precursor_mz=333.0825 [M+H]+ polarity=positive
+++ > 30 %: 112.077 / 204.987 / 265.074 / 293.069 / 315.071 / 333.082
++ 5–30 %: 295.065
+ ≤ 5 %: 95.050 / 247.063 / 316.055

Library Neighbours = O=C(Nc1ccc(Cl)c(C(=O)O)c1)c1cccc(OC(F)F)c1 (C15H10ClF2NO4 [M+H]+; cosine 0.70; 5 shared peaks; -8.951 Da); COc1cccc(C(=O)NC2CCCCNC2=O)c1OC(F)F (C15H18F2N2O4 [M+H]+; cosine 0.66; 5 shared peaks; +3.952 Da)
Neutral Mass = 332.0739
Formula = C14H15ClF2N2O3
Smiles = O=C1CCCC(CNC(=O)c2cc(Cl)ccc2OC(F)F)N1
Instrument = Bruker timsTOF Pro 2
Collision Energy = 20 eV
Ccs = 174.9
